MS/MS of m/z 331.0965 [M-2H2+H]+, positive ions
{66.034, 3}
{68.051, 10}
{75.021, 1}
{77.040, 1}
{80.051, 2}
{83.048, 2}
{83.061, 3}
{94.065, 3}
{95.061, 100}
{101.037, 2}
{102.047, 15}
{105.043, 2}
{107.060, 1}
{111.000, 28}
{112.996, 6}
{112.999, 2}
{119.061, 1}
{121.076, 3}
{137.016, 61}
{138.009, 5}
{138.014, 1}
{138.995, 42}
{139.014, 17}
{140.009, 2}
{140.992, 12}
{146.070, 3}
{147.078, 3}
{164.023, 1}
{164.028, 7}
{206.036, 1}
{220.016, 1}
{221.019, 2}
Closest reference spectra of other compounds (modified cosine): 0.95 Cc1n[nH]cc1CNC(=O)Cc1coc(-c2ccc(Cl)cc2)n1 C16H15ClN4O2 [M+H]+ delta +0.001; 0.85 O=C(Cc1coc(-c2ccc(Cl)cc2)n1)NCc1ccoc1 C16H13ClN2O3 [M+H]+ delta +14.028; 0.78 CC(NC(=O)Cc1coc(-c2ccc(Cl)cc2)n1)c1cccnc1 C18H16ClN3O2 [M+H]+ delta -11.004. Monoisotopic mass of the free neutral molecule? 334.1212. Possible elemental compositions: C14H18N6O2S (-2.0 ppm), C9H15F5N6O2 (+8.6 ppm), C16H24F2OS2 (-9.4 ppm); 76 CHNOPSFCl formulas within 10 ppm. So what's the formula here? C14H18N6O2S. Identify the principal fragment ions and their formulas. 164.028 C7H6N3S+, 146.070 C8H8N3+, 95.061 C5H7N2+. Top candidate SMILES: Cc1nn(C)c2ncc(S(=O)(=O)Nc3ccnn3C(C)C)cc12. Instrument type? Bruker timsTOF Pro 2. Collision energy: 60 eV. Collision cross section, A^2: 184.1.
